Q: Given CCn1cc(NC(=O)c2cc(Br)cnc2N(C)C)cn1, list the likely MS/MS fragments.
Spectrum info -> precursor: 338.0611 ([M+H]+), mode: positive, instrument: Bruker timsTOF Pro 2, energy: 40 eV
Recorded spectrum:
tall, > 30 %:
226.982, 198.987
medium, 5–30 %:
155.945, 169.961, 119.061, 157.961, 120.069, 171.976
short, ≤ 5 %:
196.972, 199.971, 198.951, 208.971, 172.972
